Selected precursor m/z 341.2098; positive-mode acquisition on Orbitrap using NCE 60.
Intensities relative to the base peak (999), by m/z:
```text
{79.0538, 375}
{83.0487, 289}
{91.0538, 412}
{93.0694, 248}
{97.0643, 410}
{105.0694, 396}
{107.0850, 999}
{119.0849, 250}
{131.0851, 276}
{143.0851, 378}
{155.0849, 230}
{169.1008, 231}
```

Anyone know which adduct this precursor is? [M+H-H2O]+. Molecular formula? C22H30O4. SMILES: CC12CCC(=O)C=C1C=CC1C2CCC2(C)C1CCC2(O)CCC(=O)O. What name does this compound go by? Canrenoic acid.
